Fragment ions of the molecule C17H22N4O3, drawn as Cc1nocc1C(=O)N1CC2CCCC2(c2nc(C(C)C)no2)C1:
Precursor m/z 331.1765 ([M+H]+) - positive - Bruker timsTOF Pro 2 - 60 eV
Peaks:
# S (above 30% of base peak)
110.097 [C7H12N+], 82.029 [C4H4NO+]
# M (5-30%)
110.024 [C5H4NO2+], 93.071 [C7H9+], 81.071 [C6H9+]
# W (below 5%)
108.081 [C7H10N+], 91.054 [C7H7+], 79.055 [C6H7+]
